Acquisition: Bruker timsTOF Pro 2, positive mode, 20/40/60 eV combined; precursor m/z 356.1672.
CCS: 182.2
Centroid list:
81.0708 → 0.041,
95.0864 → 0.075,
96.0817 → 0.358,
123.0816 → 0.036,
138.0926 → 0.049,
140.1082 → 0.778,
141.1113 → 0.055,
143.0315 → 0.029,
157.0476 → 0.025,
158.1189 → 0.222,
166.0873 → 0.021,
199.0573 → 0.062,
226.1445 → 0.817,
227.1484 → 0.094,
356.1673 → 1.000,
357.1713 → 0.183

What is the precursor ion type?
[M+H]+
Chemical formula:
C18H23F2NO4
Molecule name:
3-{1-[4-(2,4-difluorophenoxy)butanoyl]piperidin-3-yl}propanoic acid
2D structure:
O=C(O)CCC1CCCN(C(=O)CCCOc2ccc(F)cc2F)C1
